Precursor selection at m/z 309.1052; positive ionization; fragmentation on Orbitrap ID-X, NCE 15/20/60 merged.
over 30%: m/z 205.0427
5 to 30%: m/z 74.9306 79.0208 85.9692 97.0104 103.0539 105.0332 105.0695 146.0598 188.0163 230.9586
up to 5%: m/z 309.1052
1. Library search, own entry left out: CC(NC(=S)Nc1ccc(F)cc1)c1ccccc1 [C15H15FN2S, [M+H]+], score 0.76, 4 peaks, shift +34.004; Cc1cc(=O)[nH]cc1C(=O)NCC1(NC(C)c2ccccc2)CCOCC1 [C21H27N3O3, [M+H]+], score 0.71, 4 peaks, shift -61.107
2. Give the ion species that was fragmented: [M+H]+
3. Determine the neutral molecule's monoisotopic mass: 308.0983
4. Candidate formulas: C18H16N2OS (-1.3 ppm), C12H19Cl2FN4 (+2.7 ppm), C19H17O2P (+4.2 ppm); 26 CHNOPSFCl formulas within 5 ppm
5. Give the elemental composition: C18H16N2OS
6. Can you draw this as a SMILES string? c1(=O)cc(-c2ccccc2)[nH]c(SC(C)c2ccccc2)n1
